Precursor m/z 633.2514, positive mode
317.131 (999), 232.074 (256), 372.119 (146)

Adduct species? [2M+H]+
Mass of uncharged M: 316.1223
So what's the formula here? C17H17FN2O3
MS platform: Bruker timsTOF Pro 2
Which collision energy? 40 eV
Collision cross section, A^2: 243.7
